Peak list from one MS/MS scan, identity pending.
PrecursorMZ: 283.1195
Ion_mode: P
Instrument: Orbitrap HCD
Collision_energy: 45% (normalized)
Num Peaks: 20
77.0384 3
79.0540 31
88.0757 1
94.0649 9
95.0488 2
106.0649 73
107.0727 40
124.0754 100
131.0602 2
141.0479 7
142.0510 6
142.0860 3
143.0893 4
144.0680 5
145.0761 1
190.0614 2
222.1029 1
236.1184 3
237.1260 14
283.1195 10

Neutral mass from [M+H]+: 283.1195 - 1.0073 = 282.1122 Da.
Candidates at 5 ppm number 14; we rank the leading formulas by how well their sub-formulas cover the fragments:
C15H14N4O2 +1.9 ppm, 95%
C12H15FN4O3 -2.1 ppm, 95%
C13H19N2O3P -3.9 ppm, 88%
C14H19ClN2O2 -4.5 ppm, 88%
C7H16ClFN8O +0.9 ppm, 65%
Tie-break: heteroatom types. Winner C15H14N4O2 (+1.9 ppm, RDBE 11); runner-up C12H15FN4O3 needs more element kinds.
Formulas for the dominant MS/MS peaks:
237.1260 C15H15N3+, loss of a nitro radical (NO2)
144.0680 C9H8N2+, loss of C6H7N2O2
107.0727 C7H9N+, loss of C8H6N3O2
106.0649 C7H8N+, loss of C8H7N3O2
94.0649 C6H8N+, loss of C9H7N3O2
With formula C15H14N4O2, the structure that explains the spectrum is Cc1cccc(Cn2nc(C)c3c([N+](=O)[O-])cccc32)n1.
